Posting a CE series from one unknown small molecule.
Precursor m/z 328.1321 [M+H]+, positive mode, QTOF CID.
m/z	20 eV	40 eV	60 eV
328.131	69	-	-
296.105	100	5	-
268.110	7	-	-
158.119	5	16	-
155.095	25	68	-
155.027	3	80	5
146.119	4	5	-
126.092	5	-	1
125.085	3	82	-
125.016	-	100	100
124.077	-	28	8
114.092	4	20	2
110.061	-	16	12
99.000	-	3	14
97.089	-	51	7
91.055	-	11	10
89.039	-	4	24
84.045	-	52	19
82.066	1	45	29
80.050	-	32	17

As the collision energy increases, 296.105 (C15H19ClNO3+) gives way to 125.016 (C7H6Cl+) as the dominant ion.
{"fragments": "296.105 C15H19ClNO3+, 158.119 C8H16NO2+, 155.095 C8H13NO2+, 155.027 C8H8ClO+, 125.085 C7H11NO+, 125.016 C7H6Cl+, 124.077 C7H10NO+, 114.092 C6H12NO+", "formula": "C16H22ClNO4", "smiles": "COCC1CC(OC)CN1C(=O)COc1cccc(Cl)c1C"}
